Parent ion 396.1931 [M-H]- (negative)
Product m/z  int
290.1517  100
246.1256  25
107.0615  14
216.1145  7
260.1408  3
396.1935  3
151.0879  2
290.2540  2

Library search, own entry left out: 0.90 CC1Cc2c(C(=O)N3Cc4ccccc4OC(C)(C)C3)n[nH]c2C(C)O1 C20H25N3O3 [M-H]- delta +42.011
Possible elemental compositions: C22H27N3O4 (+0.6 ppm), C20H29F2N3OS (+1.1 ppm), C15H24FN9O3 (+4.4 ppm), C20H26F3N3O2 (+6.7 ppm), C22H28ClN5 (-7.4 ppm); 72 CHNOPSFCl formulas within 10 ppm
Give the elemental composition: C22H27N3O4
SMILES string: CC1Cc2c(C(=O)N3Cc4ccccc4OC4(CCOCC4)C3)n[nH]c2C(C)O1
MS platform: Bruker timsTOF Pro 2
CE: stepped 20/40/60 eV
Collision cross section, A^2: 198.1
